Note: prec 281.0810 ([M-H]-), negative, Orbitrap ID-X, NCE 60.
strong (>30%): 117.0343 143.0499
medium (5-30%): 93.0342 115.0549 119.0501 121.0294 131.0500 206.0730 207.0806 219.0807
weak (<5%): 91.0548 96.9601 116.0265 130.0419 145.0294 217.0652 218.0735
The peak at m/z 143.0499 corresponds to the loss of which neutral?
C7H6O3
Proposed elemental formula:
C17H14O4
Assigned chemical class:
1-hydroxy-2-unsubstituted benzenoids
Substructures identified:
lactone; phenol; benzene ring
Identify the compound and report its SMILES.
O=C1OC(c2ccc(O)cc2)C(O)=C1Cc1ccccc1
